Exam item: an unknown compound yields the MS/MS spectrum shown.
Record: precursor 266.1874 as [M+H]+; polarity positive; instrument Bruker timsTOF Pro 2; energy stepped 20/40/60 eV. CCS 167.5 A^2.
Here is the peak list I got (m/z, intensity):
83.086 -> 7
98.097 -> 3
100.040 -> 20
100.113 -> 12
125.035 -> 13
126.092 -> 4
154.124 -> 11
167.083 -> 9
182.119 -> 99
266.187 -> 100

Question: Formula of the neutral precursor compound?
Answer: C14H23N3O2
Question: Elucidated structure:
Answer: CC(C)c1noc(CCC(=O)N2CCC(C)(C)C2)n1
